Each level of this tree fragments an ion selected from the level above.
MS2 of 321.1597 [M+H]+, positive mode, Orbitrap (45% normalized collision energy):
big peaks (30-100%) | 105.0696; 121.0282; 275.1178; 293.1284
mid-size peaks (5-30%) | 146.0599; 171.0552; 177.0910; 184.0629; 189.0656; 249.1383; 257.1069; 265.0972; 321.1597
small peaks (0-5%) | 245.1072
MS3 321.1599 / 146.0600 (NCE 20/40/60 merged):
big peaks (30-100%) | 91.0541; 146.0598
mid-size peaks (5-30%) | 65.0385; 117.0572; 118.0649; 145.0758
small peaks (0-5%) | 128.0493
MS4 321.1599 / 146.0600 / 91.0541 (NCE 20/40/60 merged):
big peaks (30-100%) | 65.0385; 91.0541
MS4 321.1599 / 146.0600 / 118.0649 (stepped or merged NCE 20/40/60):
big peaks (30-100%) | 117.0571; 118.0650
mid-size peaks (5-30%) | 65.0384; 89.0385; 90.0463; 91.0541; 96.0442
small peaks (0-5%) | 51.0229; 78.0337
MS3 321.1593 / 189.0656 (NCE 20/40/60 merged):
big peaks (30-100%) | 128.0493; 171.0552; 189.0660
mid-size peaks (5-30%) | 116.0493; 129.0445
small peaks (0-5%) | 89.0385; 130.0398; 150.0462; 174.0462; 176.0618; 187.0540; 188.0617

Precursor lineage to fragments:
C20H21N2O2+, minus C11H13NO gives C9H8NO+, minus C2HNO gives C7H7+
C20H21N2O2+, minus C11H13NO gives C9H8NO+, minus CO gives C8H8N+
{"formula": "C20H20N2O2", "smiles": "CC(C)COc1ccc(C(=O)Nc2cccc3ncccc23)cc1"}
